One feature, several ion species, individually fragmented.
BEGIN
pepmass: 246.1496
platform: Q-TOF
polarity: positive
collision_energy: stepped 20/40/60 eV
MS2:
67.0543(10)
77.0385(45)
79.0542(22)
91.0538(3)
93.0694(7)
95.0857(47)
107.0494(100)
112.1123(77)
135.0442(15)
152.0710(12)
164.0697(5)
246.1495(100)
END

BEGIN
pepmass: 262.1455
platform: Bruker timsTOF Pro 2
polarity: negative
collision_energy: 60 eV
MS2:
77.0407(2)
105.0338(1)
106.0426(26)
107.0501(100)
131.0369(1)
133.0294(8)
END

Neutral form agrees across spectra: 263.1529 from 246.1496 as [M+H-H2O]+; 263.1528 from 262.1455 as [M-H]-.
Q: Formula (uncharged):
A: C15H21NO3
Q: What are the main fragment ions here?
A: from the [M-H]- precursor, 133.0294 C8H5O2-, 107.0501 C7H7O-, 106.0426 C7H6O-
Q: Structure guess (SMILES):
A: O=C(Cc1ccccc1O)NCC1CCCCC1O
Q: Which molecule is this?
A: N-[(2-hydroxycyclohexyl)methyl]-2-(2-hydroxyphenyl)acetamide
